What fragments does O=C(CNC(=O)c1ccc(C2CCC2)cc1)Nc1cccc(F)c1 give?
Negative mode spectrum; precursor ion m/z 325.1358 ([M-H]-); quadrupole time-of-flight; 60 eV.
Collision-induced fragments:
<5%: 103.0552 [C8H7-] 186.0548 [C11H8NO2-] | 5-30%: 142.0658 [C10H8N-] | >30%: 90.0350 [C6H4N-] 110.0413 [C6H5FN-]
